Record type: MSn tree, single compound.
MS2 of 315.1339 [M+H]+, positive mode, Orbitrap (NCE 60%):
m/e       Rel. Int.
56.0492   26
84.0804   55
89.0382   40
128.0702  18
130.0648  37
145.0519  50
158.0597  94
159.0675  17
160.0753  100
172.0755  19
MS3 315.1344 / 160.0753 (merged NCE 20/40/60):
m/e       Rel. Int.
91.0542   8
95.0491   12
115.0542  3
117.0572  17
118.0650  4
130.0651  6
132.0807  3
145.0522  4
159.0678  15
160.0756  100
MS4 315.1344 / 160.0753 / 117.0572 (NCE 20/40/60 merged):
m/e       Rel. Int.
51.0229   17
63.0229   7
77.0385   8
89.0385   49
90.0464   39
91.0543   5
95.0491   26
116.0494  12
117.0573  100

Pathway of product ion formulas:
C17H19N2O4+, minus C7H9NO3 gives C10H10NO+, minus C2H3O gives C8H7N+
FORMULA	C17H18N2O4
SMILES	Cn1c(C(=O)N2CCCC(C(=O)O)C2)cc(=O)c2ccccc21
